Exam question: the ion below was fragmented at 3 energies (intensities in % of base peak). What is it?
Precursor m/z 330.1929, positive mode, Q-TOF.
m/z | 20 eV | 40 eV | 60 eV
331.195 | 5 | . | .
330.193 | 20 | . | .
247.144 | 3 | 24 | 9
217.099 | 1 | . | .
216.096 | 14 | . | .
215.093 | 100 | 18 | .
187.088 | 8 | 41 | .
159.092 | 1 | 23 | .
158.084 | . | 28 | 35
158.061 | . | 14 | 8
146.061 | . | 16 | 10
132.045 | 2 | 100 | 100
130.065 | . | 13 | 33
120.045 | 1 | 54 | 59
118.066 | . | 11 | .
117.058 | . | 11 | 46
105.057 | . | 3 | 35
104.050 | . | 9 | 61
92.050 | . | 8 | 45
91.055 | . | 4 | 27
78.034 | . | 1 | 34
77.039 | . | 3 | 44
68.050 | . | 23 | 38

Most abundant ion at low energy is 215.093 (C11H11N4O+); at high energy it is 132.045 (C8H6NO+).
1. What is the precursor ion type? [M+H]+
2. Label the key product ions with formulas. 247.144 C14H19N2O2+, 215.093 C11H11N4O+, 187.088 C11H11N2O+, 159.092 C10H11N2+, 158.084 C10H10N2+, 158.061 C10H8NO+, 146.061 C9H8NO+, 132.045 C8H6NO+
3. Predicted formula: C17H23N5O2
4. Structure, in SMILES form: CC1CN(C(=O)c2ccc(NCc3cnnn3C)cc2)CC(C)O1
